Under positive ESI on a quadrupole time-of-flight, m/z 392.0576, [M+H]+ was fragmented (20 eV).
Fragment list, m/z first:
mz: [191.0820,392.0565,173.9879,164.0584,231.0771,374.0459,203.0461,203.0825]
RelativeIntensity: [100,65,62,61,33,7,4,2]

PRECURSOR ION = C18H16Cl2N3O3+
FRAGMENTS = 231.0771 C12H11N2O3+; 191.0820 C10H11N2O2+; 173.9879 C7H6Cl2N+
FORMULA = C18H15Cl2N3O3
RDBE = 12
SMILES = O=C1COc2cc(NC3CCN(c4ccc(Cl)cc4Cl)C3=O)ccc2N1
